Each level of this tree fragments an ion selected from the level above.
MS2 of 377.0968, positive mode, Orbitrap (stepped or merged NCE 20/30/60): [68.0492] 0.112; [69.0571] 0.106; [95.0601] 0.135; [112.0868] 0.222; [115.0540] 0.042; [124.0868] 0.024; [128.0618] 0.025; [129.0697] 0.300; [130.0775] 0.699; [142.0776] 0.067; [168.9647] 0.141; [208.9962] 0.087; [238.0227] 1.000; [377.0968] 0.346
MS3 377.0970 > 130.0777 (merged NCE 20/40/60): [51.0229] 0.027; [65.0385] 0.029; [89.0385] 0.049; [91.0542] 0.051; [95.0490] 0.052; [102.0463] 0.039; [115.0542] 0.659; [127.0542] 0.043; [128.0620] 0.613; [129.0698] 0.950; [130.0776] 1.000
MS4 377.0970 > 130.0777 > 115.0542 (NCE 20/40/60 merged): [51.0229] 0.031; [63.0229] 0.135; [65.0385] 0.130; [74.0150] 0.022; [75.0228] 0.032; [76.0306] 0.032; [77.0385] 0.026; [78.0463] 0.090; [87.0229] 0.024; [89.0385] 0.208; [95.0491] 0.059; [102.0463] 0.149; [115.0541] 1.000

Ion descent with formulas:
C17H22BrN4O+ -(C7H12BrN4O)-> C10H10+ -(CH3)-> C9H7+
Name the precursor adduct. [M+H]+
What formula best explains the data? C17H21BrN4O
Elucidated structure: Cc1n[nH]c(C)c1NC(=O)CN1CCCC1c1cccc(Br)c1
